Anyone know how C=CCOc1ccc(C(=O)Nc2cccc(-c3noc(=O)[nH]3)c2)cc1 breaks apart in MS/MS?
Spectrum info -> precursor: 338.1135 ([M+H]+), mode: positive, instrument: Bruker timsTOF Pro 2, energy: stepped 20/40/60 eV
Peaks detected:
LARGE [> 30 %]: [121.029 [C7H5O2+] 161.060 [C10H9O2+]]
MEDIUM [5–30 %]: [91.054 [C7H7+] 93.034 [C6H5O+] 105.070 [C8H9+] 107.050 [C7H7O+] 115.055 [C9H7+] 119.050 [C8H7O+] 133.065 [C9H9O+] 160.051 [C8H6N3O+] 174.103 204.041 [C9H6N3O3+] 294.124 [C17H16N3O2+] 338.114 [C18H16N3O4+]]
SMALL [≤ 5 %]: [77.039 [C6H5+] 79.054 [C6H7+] 90.034 [C6H4N+] 103.055 [C8H7+] 135.081 [C9H11O+]]
CCS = 190.5
